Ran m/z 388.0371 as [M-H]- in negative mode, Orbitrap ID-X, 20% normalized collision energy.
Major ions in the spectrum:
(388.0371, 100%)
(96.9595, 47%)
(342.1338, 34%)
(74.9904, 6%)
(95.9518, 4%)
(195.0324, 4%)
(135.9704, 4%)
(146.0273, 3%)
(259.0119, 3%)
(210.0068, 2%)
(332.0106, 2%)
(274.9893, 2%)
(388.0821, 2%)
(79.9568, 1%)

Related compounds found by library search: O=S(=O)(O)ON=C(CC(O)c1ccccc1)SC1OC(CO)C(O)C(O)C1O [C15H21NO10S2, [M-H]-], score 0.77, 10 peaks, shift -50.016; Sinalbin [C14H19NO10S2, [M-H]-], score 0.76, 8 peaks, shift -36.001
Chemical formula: C11H19NO10S2
Identify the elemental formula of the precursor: C11H18NO10S2-
Label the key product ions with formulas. 195.0324 C6H11O5S-; 135.9704 C2H2NO4S-; 96.9595 HO4S-; 95.9518 O4S-; 74.9904 C2H3OS-
Diagnostic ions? 96.9595 = hydrogen sulfate
Compound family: Organic oxygen compounds > Organooxygen compounds
Classification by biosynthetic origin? Amino acids and Peptides > Amino acid glycosides > Glucosinolates
Name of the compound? Progoitrin
Give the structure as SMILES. C=CC(O)CC(=NOS(=O)(=O)O)SC1OC(CO)C(O)C(O)C1O
In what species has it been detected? Brassica napus, Brassica oleracea, among others
